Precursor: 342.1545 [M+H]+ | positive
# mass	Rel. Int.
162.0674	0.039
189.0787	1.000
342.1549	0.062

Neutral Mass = 341.1463
Formula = C15H18F3N5O
Smiles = Cc1nn(C)c(-n2cccn2)c1C(=O)N1CCC(C(F)(F)F)CC1
Instrument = Bruker timsTOF Pro 2
Collision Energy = 20/40/60 eV combined
Ccs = 172.2
